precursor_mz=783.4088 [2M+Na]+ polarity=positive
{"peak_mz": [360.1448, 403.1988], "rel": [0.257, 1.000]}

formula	C23H28N2O3
instrument	Bruker timsTOF Pro 2
collision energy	20/40/60 eV combined
ccs	273.2
